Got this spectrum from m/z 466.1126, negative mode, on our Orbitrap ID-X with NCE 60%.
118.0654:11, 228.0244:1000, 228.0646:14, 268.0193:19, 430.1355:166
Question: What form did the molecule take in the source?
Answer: [M+Cl]-
Question: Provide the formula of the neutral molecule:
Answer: C20H19F6N3O
Question: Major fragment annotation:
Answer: 430.1355 C20H18F6N3O-, 228.0244 C8H4F6N-
Question: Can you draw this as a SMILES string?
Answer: O=C(CN1CCN(c2ccccc2)CC1)Nc1cc(C(F)(F)F)cc(C(F)(F)F)c1
